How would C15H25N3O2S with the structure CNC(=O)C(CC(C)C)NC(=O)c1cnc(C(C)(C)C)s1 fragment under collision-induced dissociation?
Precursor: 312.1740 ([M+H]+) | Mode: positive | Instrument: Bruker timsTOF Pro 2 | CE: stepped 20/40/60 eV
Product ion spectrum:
Tall [30-100%]: [253.1375 312.1751]
Medium [5-30%]: [197.0750 86.0069 142.0694 168.0492 238.1140 127.0457]
